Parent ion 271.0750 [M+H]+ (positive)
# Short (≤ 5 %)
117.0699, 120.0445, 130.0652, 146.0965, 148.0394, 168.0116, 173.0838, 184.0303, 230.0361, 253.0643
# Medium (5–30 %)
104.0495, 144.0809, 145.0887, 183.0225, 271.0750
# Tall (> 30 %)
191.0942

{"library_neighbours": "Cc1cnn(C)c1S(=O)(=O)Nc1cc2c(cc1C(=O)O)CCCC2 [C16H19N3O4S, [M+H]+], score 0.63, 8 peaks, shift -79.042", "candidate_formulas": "C11H14N2O4S (+1.1 ppm), C8H15FN2O5S (-3.1 ppm), C6H9F3N6O3 (-4.1 ppm); 19 CHNOPSFCl formulas within 5 ppm", "formula": "C11H14N2O4S", "smiles": "c1(N(C)CC=C)ccc(S(N)(=O)=O)cc1C(=O)O", "instrument": "Orbitrap ID-X", "collision_energy": "stepped or merged NCE 15/20/60"}
